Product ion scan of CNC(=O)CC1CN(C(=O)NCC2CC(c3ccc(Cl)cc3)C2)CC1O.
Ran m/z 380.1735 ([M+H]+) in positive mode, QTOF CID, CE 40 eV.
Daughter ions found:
    185.0928,100 "C8H13N2O3+"
    159.1132,52 "C7H15N2O2+"
    141.1028,19 "C7H13N2O+"
    128.0709,74 "C6H10NO2+"
    124.0761,17 "C7H10NO+"
    111.0446,9 "C6H7O2+"
    110.0609,59 "C6H8NO+"
    100.0763,7 "C5H10NO+"
    98.0605,26 "C5H8NO+"
    82.0657,27 "C5H8N+"
    74.0609,16 "C3H8NO+"
    68.0502,35 "C4H6N+"
